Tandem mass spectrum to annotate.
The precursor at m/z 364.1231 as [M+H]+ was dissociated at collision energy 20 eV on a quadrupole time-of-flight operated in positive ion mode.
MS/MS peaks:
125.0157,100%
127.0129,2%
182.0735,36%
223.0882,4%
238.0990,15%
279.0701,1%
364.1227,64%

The [M+H]+ assignment implies a neutral mass of 364.1231 - 1.0073 = 363.1158 Da.
Taking C18H19ClFN3O2 from the 94 candidates at 10 ppm (+2.3 ppm error, RDBE 10).
My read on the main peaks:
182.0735 C10H13ClN+, loss of C8H7FN2O2
125.0157 C7H6Cl+, loss of C11H14FN3O2; chlorobenzyl
Q: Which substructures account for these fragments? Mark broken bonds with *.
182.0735 *CN(CC)Cc1ccc(Cl)cc1
125.0157 *Cc1ccc(Cl)cc1
Formula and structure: C18H19ClFN3O2; CCN(CC(=O)Nc1ccc(F)c(C(N)=O)c1)Cc1ccc(Cl)cc1
